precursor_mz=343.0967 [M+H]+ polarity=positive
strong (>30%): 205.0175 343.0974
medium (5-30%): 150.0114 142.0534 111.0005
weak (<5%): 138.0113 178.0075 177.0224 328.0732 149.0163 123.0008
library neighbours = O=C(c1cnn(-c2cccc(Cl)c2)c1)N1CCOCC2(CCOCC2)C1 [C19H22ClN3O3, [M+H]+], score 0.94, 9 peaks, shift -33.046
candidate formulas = C11H20Cl2F4N2O (+1.6 ppm), C15H20ClN2O3P (-1.7 ppm), C17H15ClN4O2 (+3.1 ppm), C12H20FO8P (+4.2 ppm), C11H14N6O7 (-8.7 ppm); 100 CHNOPSFCl formulas within 10 ppm
formula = C17H15ClN4O2
fragments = 205.0175 C10H6ClN2O+, 142.0534 C9H6N2+, 111.0005 C6H4Cl+
groups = amide, methoxy, benzene ring, pyridine, pyrazole, aryl chloride
smiles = COc1ncc(C)cc1NC(=O)c1cnn(-c2cccc(Cl)c2)c1
instrument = Bruker timsTOF Pro 2
collision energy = 20/40/60 eV combined
ccs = 190.5
